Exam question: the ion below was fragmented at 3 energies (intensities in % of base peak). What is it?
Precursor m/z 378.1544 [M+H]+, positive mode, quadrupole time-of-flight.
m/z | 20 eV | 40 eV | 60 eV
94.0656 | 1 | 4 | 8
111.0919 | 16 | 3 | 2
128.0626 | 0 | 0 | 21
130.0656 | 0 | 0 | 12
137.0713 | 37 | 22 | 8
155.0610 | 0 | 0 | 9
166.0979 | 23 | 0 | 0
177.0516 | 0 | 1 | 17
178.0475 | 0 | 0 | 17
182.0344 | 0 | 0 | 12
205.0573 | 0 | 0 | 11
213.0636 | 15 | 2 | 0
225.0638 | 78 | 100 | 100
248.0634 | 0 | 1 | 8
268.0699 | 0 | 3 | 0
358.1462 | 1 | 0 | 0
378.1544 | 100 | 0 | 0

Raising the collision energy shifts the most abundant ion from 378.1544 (C18H19F3N5O+) to 225.0638 (C11H8F3N2+).
formula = C18H18F3N5O
smiles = C1CC(C#N)CCN1C(=O)NCc1ccc(-n2ccc(C(F)(F)F)n2)cc1
